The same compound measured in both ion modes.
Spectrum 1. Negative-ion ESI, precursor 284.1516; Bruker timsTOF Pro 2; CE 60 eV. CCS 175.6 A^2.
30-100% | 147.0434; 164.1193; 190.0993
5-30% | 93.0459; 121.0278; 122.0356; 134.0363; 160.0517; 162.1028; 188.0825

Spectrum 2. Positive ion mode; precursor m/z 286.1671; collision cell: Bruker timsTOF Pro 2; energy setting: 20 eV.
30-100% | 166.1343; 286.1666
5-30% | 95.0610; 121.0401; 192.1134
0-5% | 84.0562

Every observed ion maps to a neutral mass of 285.1589 from 284.1516 as [M-H]-; 285.1598 from 286.1671 as [M+H]+.
Formula	C15H19N5O
Fragments	from the [M+H]+ precursor, 192.1134 C10H14N3O+, 166.1343 C9H16N3+, 121.0401 C6H5N2O+, 95.0610 C5H7N2+
Smiles	O=C(Nc1cccnc1)Nc1cc(C2CCCCC2)[nH]n1
